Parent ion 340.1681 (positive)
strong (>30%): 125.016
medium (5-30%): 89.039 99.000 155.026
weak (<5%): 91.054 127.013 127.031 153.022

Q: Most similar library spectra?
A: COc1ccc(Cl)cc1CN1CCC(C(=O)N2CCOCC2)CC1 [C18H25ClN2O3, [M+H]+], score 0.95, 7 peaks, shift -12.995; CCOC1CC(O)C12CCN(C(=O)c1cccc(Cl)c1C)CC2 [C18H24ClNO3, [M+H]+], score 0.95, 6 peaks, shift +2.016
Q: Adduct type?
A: [M+H]+
Q: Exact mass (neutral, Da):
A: 339.1601
Q: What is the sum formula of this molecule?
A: C18H26ClNO3
Q: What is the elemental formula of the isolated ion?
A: C18H27ClNO3+
Q: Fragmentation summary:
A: 155.026 C8H8ClO+; 125.016 C7H6Cl+; 99.000 C5H4Cl+; 91.054 C7H7+; 89.039 C7H5+
Q: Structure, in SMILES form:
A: COc1cc(Cl)ccc1CN1CCCC1C1COCCC1(C)O
Q: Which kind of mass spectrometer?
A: Bruker timsTOF Pro 2
Q: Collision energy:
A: 60 eV
Q: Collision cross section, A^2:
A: 176.0
